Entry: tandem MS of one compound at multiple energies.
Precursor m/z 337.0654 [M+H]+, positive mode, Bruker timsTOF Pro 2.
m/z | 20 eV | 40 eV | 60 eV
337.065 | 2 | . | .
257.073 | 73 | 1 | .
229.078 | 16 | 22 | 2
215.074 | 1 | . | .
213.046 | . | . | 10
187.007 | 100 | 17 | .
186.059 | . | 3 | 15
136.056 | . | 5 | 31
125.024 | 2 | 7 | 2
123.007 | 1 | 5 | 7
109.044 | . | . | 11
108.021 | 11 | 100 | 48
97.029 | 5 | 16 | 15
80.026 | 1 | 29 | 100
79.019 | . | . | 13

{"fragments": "257.073 C14H10FN2O2+, 80.026 C5H4O+", "formula": "C15H13FN2O4S", "smiles": "Cc1ccc(-c2noc(-c3ccc(CS(C)(=O)=O)o3)n2)cc1F"}
